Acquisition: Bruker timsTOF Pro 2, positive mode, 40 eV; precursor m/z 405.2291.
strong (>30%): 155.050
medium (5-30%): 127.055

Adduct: [M+H]+
Candidate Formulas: C24H28N4O2 (+1.5 ppm), C20H37Cl2F3 (-1.5 ppm), C23H33ClN2O2 (-3.0 ppm), C12H34ClN8O3P (+9.5 ppm); 77 CHNOPSFCl formulas within 10 ppm
Formula: C24H28N4O2
Smiles: c12ccccc1c(C(=O)N1CCC(C(=O)Nc3ccn(C(C)(C)C)n3)CC1)ccc2
